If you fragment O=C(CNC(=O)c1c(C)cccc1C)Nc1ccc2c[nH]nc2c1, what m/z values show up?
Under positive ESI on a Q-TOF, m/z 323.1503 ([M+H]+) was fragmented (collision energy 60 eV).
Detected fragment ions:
77.039 312 C6H5+
79.054 303
80.050 26
103.054 231 C8H7+
105.070 999 C8H9+
107.061 29
117.045 33 C7H5N2+
118.053 21 C7H6N2+
133.065 158 C9H9O+
134.071 91 C7H8N3+
Collision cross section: 186.9
